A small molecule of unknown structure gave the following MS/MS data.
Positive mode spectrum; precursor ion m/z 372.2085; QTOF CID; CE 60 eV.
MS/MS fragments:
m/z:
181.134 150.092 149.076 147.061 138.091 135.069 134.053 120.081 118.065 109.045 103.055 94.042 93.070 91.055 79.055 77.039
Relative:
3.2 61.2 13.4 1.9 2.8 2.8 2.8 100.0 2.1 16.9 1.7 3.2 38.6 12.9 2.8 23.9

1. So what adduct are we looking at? [M+H]+
2. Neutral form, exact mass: 371.2009
3. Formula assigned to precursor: C21H27FN3O2+
4. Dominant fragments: 150.092 C9H12NO+; 120.081 C8H10N+; 77.039 C6H5+
5. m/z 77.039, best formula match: C6H5+
6. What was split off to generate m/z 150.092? C12H15FN2O
7. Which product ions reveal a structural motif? 109.045 = fluorobenzyl, 91.055 = benzyl/tropylium, 77.039 = phenyl
8. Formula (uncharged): C21H26FN3O2
9. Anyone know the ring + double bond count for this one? 10
10. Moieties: methoxy, urea, benzene ring, pyridine, aryl fluoride
11. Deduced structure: COc1c(C)cnc(CN(C)C(=O)NC2CCCc3ccc(F)cc32)c1C
